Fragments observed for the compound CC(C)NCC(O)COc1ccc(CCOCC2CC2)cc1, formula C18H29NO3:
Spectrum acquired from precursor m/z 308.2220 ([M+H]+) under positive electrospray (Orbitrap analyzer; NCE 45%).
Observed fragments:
BEGIN PEAKS
72.0804 (rel. 100.0)
55.0540 (rel. 90.1)
74.0597 (rel. 86.5)
56.0492 (rel. 84.9)
116.1067 (rel. 71.8)
98.0961 (rel. 65.2)
121.0645 (rel. 43.8)
133.0645 (rel. 22.3)
159.0801 (rel. 20.3)
161.0959 (rel. 16.2)
58.0648 (rel. 15.4)
177.0908 (rel. 14.2)
91.0538 (rel. 10.3)
105.0695 (rel. 9.9)
308.2219 (rel. 9.2)
84.0804 (rel. 8.5)
END PEAKS
